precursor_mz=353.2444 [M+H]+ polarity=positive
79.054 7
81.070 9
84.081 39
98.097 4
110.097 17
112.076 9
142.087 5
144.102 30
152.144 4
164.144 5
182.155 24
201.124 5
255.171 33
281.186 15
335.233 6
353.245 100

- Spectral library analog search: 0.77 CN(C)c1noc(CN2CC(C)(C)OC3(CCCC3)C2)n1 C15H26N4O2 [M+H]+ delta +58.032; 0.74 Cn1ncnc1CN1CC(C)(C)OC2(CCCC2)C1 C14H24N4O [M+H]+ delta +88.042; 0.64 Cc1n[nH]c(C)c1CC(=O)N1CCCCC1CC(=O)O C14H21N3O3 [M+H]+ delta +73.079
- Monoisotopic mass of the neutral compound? 352.2362
- Determine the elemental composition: C19H32N2O4
- Class-specific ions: 84.081 = tetrahydropyridinium (piperidine type)
- Give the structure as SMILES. C1CCC2(C1)CN(CC(=O)N1CCC(C(=O)OC)CC1)CC(C)(C)O2
- Which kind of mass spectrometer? Bruker timsTOF Pro 2
- Which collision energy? stepped 20/40/60 eV
- Collision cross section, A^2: 187.5
